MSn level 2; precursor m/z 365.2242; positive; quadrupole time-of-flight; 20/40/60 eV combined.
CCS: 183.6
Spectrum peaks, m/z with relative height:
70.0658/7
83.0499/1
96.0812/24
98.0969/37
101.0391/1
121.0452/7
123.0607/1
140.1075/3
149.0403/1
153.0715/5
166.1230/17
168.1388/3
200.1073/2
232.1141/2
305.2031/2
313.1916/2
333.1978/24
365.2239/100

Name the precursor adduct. [M+H]+
Formula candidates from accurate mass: C21H33O3P (+0.5 ppm), C20H29FN2O3 (+1.9 ppm), C18H26F2N6 (-4.9 ppm), C15H29F5N2O2 (+5.5 ppm); 35 CHNOPSFCl formulas within 10 ppm
What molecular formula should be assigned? C20H29FN2O3
Can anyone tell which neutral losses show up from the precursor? CH4O (methanol) to 333.1978
Give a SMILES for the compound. COC(C)(C(=O)NC1CCN(CC2CCOC2)CC1)c1ccccc1F
